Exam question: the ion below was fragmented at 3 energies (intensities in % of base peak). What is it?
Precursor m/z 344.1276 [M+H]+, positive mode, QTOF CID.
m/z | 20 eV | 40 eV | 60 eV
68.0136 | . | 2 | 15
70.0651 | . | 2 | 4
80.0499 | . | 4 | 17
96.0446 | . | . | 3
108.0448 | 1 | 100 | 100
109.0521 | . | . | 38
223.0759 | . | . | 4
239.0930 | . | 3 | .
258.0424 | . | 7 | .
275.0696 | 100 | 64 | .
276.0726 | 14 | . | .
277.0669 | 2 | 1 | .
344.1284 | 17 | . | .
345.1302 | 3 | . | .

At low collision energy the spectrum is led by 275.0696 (C13H12ClN4O+); at high energy, 108.0448 (C6H6NO+) takes over.
Q: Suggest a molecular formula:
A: C17H18ClN5O
Q: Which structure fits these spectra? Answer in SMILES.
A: Cc1c(Cl)cnc(NCc2cc(OC3CCNC3)ccn2)c1C#N
